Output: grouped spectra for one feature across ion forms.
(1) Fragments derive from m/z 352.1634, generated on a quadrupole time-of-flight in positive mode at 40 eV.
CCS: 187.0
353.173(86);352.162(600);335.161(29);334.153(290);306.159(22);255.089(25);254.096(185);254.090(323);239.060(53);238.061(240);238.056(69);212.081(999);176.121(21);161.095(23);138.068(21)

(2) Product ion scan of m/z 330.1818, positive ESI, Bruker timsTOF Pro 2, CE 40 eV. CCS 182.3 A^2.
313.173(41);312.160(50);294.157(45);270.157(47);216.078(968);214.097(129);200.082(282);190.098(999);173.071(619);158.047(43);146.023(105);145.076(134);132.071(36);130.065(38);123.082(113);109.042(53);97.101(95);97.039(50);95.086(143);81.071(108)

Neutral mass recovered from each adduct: 329.1742 from 352.1634 as [M+Na]+; 329.1745 from 330.1818 as [M+H]+.
1. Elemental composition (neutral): C18H23N3O3
2. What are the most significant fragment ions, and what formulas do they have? from the [M+Na]+ precursor, 334.153 C18H21N3NaO2+, 254.090 C12H13N3NaO2+, 238.061 C13H8N3O2+, 212.081 C10H11N3NaO+
3. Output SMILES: OC1(CC(=O)Nc2cccc(-n3c(C)c[nH]c3=O)c2)CCCCC1
